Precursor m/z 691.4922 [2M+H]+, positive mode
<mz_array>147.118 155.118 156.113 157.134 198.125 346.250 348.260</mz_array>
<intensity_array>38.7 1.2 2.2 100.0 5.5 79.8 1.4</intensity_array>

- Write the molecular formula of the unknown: C20H31N3O2
- functional_groups: amide; urea; benzene ring; pyrrolidine
- Structural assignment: CC(=O)N1CCC(CN(C)C(=O)NCc2ccc(C(C)(C)C)cc2)C1
- Which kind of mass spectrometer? Bruker timsTOF Pro 2
- Energy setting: 40 eV
- Collision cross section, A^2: 270.6
